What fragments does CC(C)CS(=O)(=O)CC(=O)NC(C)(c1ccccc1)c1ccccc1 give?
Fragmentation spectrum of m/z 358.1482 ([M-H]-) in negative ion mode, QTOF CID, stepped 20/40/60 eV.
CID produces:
63.963 16
77.979 4
78.987 86
93.001 2
135.049 100
358.149 18
